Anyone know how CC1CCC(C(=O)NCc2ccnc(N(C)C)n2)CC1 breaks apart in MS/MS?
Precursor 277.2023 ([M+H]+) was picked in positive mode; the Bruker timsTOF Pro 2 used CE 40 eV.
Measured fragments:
strong (>30%): 97.102 [C7H13+] 152.106 [C9H14NO+]
medium (5-30%): 124.088 [C6H10N3+] 136.087 [C7H10N3+] 137.084 [C6H9N4+] 151.098 [C7H11N4+] 163.098 [C8H11N4+] 259.192 [C15H23N4+]
weak (<5%): 69.070 [C5H9+] 81.045 [C4H5N2+] 82.052 148.075
Collision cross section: 175.5
